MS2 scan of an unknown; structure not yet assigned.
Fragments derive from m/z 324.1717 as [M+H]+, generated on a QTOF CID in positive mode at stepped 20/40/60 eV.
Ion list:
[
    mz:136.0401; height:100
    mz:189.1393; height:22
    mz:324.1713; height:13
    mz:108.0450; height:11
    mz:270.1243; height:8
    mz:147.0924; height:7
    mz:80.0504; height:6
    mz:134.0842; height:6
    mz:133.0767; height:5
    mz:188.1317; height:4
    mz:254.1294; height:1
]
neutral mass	323.1634
precursor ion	C19H22N3O2+
formula	C19H21N3O2
groups	amide; aniline nitrogen; benzene ring; pyridine
smiles	Cc1ccc(C(=O)N2CCN(CC3CC3)c3ccccc32)c(=O)[nH]1
